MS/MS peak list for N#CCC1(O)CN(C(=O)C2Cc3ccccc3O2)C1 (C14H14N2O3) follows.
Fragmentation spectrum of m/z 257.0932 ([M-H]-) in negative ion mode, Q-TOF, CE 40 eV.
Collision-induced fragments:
strong (>30%): 111.0575 119.0493 150.0429
medium (5-30%): 95.0263 110.0005 117.0333 131.0356 149.0338
weak (<5%): 97.0306 110.0259 115.0571 131.0502 145.0305 204.0691
